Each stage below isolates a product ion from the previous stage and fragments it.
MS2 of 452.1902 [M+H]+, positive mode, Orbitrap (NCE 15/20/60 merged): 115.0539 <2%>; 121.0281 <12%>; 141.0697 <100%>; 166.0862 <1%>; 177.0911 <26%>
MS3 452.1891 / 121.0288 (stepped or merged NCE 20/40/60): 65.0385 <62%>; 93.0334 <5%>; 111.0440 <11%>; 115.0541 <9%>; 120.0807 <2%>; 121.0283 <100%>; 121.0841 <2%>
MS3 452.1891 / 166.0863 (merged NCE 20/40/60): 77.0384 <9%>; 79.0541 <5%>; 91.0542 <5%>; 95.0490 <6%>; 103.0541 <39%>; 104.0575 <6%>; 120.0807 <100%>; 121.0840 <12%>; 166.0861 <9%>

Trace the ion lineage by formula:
C26H30NO4S+, minus C19H25NO2S gives C7H5O2+
{"formula": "C26H29NO4S", "smiles": "CC(C)COc1ccc(C(=O)N(Cc2cccc3ccccc23)C2CCS(=O)(=O)C2)cc1"}
